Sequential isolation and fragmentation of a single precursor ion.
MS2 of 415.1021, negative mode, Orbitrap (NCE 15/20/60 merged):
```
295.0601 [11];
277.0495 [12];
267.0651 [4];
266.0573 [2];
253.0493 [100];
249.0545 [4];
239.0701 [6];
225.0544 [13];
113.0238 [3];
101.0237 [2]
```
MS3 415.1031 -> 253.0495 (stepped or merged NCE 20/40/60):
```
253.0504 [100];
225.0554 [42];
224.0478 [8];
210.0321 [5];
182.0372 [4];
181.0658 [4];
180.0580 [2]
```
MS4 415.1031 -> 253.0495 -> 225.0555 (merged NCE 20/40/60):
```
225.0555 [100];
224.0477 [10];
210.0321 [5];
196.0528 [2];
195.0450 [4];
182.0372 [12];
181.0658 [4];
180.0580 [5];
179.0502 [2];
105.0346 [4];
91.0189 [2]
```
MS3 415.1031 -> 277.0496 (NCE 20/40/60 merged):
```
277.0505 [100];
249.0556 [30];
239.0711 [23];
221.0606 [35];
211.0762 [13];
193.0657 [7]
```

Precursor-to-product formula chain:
C21H19O9- -(C6H10O5)-> C15H9O4- -(CO)-> C14H9O3-
C21H19O9- -(C4H10O5)-> C17H9O4-
{"adduct": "[M-H]-", "formula": "C21H20O9", "np_class": "Polyketides / Polycyclic aromatic polyketides", "name": "Chrysophanol-8-O-beta-D-glucopyranoside", "smiles": "Cc1cc(O)c2c(c1)C(=O)c1cccc(OC3OC(CO)C(O)C(O)C3O)c1C2=O", "reported_from": "Rumex nepalensis, Rheum webbianum and 7 more"}
